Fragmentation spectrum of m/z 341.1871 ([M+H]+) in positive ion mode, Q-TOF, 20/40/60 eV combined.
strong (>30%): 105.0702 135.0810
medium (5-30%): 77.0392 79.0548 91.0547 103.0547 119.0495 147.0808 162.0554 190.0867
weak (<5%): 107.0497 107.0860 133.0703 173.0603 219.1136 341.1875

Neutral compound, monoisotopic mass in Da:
340.1787
Provide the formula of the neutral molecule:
C20H24N2O3
Key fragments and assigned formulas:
190.0867 C11H12NO2+, 135.0810 C9H11O+, 105.0702 C8H9+
Structural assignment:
COc1cc(C)ccc1CNC(=O)N1CCC(Oc2ccccc2)C1
State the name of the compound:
(3R)-N-[(2-methoxy-4-methylphenyl)methyl]-3-phenoxypyrrolidine-1-carboxamide
